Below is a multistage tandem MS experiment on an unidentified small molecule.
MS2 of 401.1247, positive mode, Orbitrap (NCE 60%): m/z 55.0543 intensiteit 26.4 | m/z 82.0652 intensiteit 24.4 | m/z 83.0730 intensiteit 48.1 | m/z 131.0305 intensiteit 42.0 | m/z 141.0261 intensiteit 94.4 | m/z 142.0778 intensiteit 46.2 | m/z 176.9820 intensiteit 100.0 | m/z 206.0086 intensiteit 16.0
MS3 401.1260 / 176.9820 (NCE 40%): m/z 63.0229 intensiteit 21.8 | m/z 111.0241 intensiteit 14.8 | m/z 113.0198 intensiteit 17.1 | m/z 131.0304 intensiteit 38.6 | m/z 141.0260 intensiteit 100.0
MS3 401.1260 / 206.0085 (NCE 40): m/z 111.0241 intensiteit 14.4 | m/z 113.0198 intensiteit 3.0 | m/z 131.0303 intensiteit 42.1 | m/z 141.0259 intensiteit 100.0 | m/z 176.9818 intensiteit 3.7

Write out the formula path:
C17H20F3N4O2S+, minus C11H17FN4 gives C6H3F2O2S+
C17H20F3N4O2S+, minus C10H14FN3 gives C7H6F2NO2S+
Question: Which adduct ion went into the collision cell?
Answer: [M+H]+
Question: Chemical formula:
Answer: C17H19F3N4O2S
Question: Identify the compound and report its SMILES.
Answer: c1(F)c(C)ncnc1N(C)C1CCCN(S(=O)(=O)c2cc(F)cc(F)c2)C1
